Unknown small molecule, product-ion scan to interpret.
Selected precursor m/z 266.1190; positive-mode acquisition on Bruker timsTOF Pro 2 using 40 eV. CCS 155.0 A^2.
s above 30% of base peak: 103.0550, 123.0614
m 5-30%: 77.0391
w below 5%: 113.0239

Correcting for [M+H]+, the parent compound comes out at 266.1190 - 1.0073 = 265.1117 Da.
Formula: C14H16FNO3, +1.1 ppm, RDBE 7 (one of 17 candidates at 10 ppm).
Subformula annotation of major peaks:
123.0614 C8H8F+, loss of C6H9NO3
113.0239 C5H5O3+, loss of C9H12FN
77.0391 C6H5+, loss of C8H12FNO3; phenyl
Rough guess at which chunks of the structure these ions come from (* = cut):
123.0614 *CCc1ccc(F)cc1
113.0239 *C(=O)C1CC1C(=O)O
77.0391 *c1ccc(*)cc1
What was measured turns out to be CN(CCc1ccc(F)cc1)C(=O)C1CC1C(=O)O, i.e. C14H16FNO3.
